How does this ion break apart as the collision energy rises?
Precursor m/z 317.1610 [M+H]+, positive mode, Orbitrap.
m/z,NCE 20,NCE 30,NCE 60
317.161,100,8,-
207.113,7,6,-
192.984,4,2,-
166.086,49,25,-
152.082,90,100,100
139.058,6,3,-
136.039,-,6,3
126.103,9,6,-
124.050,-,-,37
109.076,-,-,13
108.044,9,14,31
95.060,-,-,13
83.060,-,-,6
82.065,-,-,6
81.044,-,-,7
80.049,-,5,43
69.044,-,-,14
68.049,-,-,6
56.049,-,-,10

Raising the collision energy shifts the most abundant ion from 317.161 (C16H21N4O3+) to 152.082 (C7H10N3O+).
Assigned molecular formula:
C16H20N4O3
So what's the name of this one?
1-(2,2-dimethyl-1,3-dioxaindan-5-yl)-3-(3-ethyl-1-methyl-1H-pyrazol-4-yl)urea
Which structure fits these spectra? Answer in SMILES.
CCc1nn(C)cc1NC(=O)Nc1ccc2c(c1)OC(C)(C)O2
